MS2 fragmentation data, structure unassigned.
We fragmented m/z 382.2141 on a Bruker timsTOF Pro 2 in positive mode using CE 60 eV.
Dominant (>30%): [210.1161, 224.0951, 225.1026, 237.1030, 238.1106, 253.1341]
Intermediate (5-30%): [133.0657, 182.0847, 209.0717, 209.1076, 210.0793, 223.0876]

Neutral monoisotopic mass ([M+H]+): 382.2141 - 1.0073 = 381.2068 Da
51 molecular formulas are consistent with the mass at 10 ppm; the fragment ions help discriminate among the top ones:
C22H27N3O3 +4.1 ppm, 100%
C18H31F3NO2P +6.2 ppm, 88%
C19H29ClFN5 -7.2 ppm, 96%
In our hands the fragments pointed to C22H27N3O3: +4.1 ppm, RDBE 11.
Explaining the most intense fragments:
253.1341 C16H17N2O+, loss of C6H11NO2
238.1106 C15H14N2O+, loss of C7H14NO2
225.1026 C14H13N2O+, loss of C8H15NO2
224.0951 C14H12N2O+, loss of C8H16NO2
210.1161 C14H14N2+, loss of C8H14NO3
Cleavage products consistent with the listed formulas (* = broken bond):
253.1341 *CCC(CC*)c1nccc(-c2ccc(OC)cc2)n1
Annotation: O=C(C(OC)C1CC1)N1CCC(c2nccc(-c3ccc(OC)cc3)n2)CC1, C22H27N3O3
